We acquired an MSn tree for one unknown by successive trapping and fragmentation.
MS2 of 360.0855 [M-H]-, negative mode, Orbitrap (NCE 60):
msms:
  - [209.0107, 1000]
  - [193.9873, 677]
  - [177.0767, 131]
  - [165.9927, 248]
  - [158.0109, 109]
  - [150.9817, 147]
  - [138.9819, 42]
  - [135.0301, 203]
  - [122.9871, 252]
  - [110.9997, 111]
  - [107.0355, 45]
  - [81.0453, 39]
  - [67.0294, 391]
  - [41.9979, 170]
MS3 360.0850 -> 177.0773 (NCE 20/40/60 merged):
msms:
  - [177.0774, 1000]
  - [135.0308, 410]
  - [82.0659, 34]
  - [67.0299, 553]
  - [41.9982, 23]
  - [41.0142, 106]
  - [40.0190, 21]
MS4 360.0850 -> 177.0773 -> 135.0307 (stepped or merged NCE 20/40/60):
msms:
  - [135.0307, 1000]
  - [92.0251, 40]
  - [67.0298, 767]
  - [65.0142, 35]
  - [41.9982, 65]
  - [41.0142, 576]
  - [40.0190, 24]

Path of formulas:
C16H15ClN5O3- -(C8H6ClNO2)-> C8H9N4O- -(C3H6)-> C5H3N4O-
- What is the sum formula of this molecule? C16H16ClN5O3
- 2D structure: COc1ccc(Cl)cc1C(=O)Nc1nnc(-c2ccnn2C(C)C)o1
